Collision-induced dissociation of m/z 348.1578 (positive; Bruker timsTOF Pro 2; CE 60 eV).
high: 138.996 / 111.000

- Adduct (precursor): [M+H]+
- Possible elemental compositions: C17H22ClN5O (-2.2 ppm), C14H22F5NO3 (-4.2 ppm), C19H22FNO4 (-8.0 ppm), C12H22ClN7O3 (+9.4 ppm); 58 CHNOPSFCl formulas within 10 ppm
- Chemical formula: C17H22ClN5O
- Elemental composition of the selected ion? C17H23ClN5O+
- What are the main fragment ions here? 138.996 C7H4ClO+; 111.000 C6H4Cl+
- Rings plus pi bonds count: 9
- Deduced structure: CCn1c(C)nnc1CN1CCN(C(=O)c2ccc(Cl)cc2)CC1
